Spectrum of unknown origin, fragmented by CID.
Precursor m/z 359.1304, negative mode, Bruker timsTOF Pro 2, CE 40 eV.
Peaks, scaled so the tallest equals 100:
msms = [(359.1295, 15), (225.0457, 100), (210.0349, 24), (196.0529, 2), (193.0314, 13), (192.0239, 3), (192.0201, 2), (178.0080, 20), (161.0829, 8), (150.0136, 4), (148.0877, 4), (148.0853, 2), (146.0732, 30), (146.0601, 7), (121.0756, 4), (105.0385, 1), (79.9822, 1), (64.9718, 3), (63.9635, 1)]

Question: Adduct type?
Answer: [M-H]-
Question: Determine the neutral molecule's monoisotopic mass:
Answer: 360.1368
Question: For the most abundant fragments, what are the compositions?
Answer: 178.0080 C7H4N3OS-; 150.0136 C6H4N3S-; 146.0732 C8H8N3-
Question: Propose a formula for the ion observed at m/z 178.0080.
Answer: C7H4N3OS-
Question: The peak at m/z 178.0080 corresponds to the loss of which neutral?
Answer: C9H15N3O
Question: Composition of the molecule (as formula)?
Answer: C16H20N6O2S
Question: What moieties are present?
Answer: sulfonamide; pyridine; imidazole; pyrazole
Question: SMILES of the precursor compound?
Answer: Cc1nn(C)c2ncc(S(=O)(=O)NCC3CCn4ccnc4C3)cc12
